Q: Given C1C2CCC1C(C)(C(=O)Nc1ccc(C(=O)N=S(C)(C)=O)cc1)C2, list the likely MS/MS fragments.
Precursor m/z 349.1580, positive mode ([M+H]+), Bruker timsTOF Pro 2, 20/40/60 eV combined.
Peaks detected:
109.102 53
120.012 8
120.045 2
121.030 3
256.134 54
349.160 100
Ion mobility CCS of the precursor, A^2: 194.6
